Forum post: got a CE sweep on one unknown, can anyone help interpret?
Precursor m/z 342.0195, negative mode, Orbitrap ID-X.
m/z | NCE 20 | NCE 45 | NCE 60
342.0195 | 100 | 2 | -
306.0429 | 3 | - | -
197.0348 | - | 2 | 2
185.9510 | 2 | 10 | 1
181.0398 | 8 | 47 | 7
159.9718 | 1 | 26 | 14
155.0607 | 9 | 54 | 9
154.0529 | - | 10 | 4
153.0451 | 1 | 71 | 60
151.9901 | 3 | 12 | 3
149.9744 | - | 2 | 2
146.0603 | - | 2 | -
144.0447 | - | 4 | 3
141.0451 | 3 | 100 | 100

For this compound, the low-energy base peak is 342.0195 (C17H10Cl2N3O-) and the high-energy base peak is 141.0451 (C9H5N2-).
1. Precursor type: [M-H]-
2. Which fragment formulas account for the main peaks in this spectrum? 181.0398 C11H5N2O-; 159.9718 C6H4Cl2N-; 155.0607 C10H7N2-; 154.0529 C10H6N2-; 153.0451 C10H5N2-; 151.9901 C7H3ClNO-; 141.0451 C9H5N2-
3. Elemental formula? C17H11Cl2N3O
4. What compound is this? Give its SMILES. N#Cc1cn(CC(=O)Nc2cccc(Cl)c2Cl)c2ccccc12
